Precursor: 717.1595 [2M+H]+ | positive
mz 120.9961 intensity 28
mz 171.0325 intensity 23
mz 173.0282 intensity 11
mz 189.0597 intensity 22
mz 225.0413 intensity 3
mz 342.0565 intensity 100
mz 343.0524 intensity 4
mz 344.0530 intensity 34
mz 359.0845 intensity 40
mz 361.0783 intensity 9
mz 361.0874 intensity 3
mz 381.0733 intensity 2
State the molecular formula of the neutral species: C15H19ClN2O4S
Suggested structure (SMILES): NC(=O)c1cc(NC(=O)CCS(=O)(=O)C2CCCC2)ccc1Cl
Compound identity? 2-chloro-5-[3-(cyclopentanesulfonyl)propanamido]benzamide
MS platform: Bruker timsTOF Pro 2
Energy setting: 40 eV
Collision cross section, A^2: 246.0
